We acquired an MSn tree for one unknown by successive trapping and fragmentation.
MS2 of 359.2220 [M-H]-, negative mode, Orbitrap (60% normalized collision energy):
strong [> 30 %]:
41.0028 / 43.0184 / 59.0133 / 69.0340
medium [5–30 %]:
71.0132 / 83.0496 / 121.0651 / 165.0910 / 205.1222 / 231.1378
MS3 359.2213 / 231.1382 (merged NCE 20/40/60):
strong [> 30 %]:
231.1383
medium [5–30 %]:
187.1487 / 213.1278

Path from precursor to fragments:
C22H31O4-, minus C7H12O2 gives C15H19O2-
- Predicted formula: C22H32O4
- Which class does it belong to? Fatty Acyls / Eicosanoids
- SMILES: CC#CCC(C)C(O)C=CC1C(O)CC2CC(=CCCCC(=O)O)CC21
- Annotated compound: Iloprost
